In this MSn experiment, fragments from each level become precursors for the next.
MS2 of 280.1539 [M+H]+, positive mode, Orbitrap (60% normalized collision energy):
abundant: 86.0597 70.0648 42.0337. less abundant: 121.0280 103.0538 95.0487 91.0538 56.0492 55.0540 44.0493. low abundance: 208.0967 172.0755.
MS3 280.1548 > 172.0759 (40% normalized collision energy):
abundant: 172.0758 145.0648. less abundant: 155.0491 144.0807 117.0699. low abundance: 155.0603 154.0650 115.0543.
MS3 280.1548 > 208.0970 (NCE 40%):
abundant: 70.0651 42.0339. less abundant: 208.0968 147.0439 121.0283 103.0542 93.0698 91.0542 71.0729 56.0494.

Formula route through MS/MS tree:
C15H22NO4+ -(C4H12O3)-> C11H10NO+
C15H22NO4+ -(C4H8O)-> C11H14NO3+
formula	C15H21NO4
smiles	CCC1COCCN1CCOc1cccc(C(=O)O)c1
